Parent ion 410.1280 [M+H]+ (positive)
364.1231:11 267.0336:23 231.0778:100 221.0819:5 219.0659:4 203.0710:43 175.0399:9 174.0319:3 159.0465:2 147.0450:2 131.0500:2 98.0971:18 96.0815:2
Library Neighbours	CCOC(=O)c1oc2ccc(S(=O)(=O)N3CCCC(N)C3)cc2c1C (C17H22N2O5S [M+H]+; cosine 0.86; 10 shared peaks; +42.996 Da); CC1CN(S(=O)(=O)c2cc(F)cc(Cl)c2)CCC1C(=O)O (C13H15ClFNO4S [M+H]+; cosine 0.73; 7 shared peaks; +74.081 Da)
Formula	C19H23NO7S
Neutral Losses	CH2O2 (formic acid (or H2O + CO)) to 364.1231
Groups	carboxylic acid, ester, sulfonamide, benzene ring, furan
Smiles	CCOC(=O)c1oc2ccc(S(=O)(=O)N3CCCCCC3C(=O)O)cc2c1C
Instrument	Bruker timsTOF Pro 2
Collision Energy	40 eV
Ccs	197.3
